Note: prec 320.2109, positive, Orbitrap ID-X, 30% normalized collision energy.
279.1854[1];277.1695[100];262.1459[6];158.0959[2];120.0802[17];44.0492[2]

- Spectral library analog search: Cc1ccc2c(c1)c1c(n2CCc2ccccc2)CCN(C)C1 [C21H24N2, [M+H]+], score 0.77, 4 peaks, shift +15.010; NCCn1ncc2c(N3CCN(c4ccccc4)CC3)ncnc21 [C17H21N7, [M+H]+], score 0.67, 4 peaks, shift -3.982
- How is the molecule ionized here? [M+H]+
- Formulas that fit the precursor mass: C13H29N5O2S (-1.8 ppm), C11H23F2N9 (-2.6 ppm), C15H30ClN3O2 (+3.0 ppm), C21H25N3 (-3.8 ppm); 6 CHNOPSFCl formulas within 5 ppm
- Assigned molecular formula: C21H25N3
- Determine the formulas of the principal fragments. 277.1695 C19H21N2+; 262.1459 C18H18N2+; 120.0802 C8H10N+
- Can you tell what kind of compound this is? N-alkylindoles
- What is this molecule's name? Dimebolin
- Which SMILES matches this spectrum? Cc1ccc2c(c1)c1c(n2CCc2ccc(C)nc2)CCN(C)C1
